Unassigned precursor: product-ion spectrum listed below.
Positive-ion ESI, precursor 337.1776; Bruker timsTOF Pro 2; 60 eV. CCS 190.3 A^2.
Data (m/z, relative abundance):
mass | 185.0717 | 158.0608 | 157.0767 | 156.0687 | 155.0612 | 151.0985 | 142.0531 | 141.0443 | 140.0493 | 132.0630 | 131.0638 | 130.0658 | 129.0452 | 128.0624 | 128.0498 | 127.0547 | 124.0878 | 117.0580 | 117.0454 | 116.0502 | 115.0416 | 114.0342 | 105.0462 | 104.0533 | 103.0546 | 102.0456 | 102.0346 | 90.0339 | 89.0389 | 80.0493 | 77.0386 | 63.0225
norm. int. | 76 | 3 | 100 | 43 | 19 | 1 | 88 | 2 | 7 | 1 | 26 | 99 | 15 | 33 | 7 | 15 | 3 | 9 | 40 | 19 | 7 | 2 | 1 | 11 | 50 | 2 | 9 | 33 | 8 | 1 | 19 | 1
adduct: [M+H]+
formula: C18H20N6O
groups: amide, benzene ring, pyrazole
smiles: c12nnc(CC)n1CCN(C(=O)c1ccc(-n3cc(C)cn3)cc1)C2
